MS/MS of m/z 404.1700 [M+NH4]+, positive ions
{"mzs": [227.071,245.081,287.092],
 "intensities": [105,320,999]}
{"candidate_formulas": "C21H22O7 (-1.0 ppm), C11H24Cl2N8O3 (+3.5 ppm), C18H22N6S2 (+3.7 ppm), C14H27FN2O5S2 (+4.2 ppm); 66 CHNOPSFCl formulas within 5 ppm", "formula": "C21H22O7", "smiles": "CC=C(C)C(=O)OC1c2c(ccc3ccc(=O)oc23)OC(C)(C)C1OC(C)=O", "name": "Pteryxin", "main_family": "Apiaceae", "instrument": "Orbitrap ID-X", "collision_energy": "15% (normalized)"}
